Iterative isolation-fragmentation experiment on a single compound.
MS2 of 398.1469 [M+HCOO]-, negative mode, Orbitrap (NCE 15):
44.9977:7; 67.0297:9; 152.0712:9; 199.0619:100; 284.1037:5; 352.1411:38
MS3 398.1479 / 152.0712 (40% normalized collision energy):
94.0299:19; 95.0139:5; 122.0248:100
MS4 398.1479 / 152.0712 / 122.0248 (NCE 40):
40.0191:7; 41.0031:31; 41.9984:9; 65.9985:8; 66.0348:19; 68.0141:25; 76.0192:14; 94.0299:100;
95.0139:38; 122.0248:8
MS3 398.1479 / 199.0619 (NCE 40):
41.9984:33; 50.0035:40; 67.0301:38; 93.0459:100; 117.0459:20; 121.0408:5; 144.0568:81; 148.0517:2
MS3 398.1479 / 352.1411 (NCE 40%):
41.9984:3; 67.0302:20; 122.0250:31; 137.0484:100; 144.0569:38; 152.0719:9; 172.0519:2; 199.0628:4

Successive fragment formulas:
C19H20N5O5-, minus C11H10N4O3 gives C8H10NO2-, minus C2H6 gives C6H4NO2-
C19H20N5O5-, minus C9H13NO4 gives C10H7N4O-
C19H20N5O5-, minus CH2O2 gives C18H18N5O3-
formula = C18H19N5O3
smiles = COc1ccc(OC)c(NC(=O)NCc2cccnc2-n2ccnc2)c1
